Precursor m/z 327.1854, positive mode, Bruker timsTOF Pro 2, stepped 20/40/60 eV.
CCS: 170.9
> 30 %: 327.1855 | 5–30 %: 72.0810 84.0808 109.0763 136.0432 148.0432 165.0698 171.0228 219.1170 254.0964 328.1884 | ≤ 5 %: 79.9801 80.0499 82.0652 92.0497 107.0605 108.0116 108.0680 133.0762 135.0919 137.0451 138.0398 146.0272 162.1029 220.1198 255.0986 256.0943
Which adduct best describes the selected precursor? [M+H]+
Neutral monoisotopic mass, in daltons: 326.1776
Any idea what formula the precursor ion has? C15H27N4O2S+
Q: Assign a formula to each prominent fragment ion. 254.0964 C11H16N3O2S+; 219.1170 C9H19N2O2S+; 148.0432 C5H10NO2S+; 136.0432 C4H10NO2S+; 109.0763 C6H9N2+; 84.0808 C5H10N+; 82.0652 C5H8N+; 72.0810 C4H10N+
Label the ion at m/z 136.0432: C4H10NO2S+
Which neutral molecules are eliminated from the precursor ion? C4H11N (diethylamine) to 254.0964
Any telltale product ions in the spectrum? 84.0808 = tetrahydropyridinium (piperidine type)
What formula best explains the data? C15H26N4O2S
Sum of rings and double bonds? 5
Substructure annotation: aniline nitrogen, sulfonamide, pyridine, piperidine
Suggested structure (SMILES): CCN(CC)S(=O)(=O)N1CCC(Nc2cccc(C)n2)CC1
